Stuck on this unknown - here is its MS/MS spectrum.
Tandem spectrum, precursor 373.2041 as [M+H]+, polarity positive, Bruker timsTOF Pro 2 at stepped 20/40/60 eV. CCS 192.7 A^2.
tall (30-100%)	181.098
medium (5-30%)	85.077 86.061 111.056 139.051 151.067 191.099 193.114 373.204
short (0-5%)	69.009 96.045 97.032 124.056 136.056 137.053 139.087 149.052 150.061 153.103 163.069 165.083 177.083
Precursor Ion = C20H26FN4O2+
Fragments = 193.114 C11H14FN2+, 191.099 C11H12FN2+, 181.098 C9H13N2O2+, 163.069 C9H8FN2+, 151.067 C8H8FN2+, 139.051 C6H7N2O2+, 86.061 C4H8NO+, 85.077 C4H9N2+
Formula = C20H25FN4O2
Rdbe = 10
Smiles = CCCc1noc(CCCC(=O)N2CCN(C3CC3)c3ccc(F)cc32)n1
